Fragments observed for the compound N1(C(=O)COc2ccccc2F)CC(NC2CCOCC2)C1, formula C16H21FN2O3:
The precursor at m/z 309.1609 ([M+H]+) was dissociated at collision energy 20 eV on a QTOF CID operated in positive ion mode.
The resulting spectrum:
96.0810:13 134.0605:7 140.1077:100 190.0873:18 208.0768:3 210.0935:2 225.1040:18 226.1016:4 237.1039:4 256.1449:11 281.1299:6 309.1606:23
Collision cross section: 171.1
